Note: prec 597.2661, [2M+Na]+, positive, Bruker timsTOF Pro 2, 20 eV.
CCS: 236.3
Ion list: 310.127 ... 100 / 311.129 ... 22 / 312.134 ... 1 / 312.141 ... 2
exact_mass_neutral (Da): 287.1382
MolecularFormula: C14H17N5O2
Which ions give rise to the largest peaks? 310.127 C14H17N5NaO2+
